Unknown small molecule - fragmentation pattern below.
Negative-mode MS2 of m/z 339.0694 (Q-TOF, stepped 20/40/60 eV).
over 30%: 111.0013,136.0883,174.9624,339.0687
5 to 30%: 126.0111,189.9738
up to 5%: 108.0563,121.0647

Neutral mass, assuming [M-H]-: 339.0694 + 1.0073 = 340.0767 Da.
formula_candidates=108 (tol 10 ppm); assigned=C14H17ClN4O2S; error=+1.8 ppm; rdbe=8
Going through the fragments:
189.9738 C6H5ClNO2S-, loss of C8H11N3
174.9624 C6H4ClO2S-, loss of C8H12N4
136.0883 C7H10N3-, loss of C7H6ClNO2S
111.0013 C6H4Cl-, loss of C8H12N4O2S
So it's Cc1nc(C2CCN(S(=O)(=O)c3ccc(Cl)cc3)CC2)n[nH]1, which fits C14H17ClN4O2S.
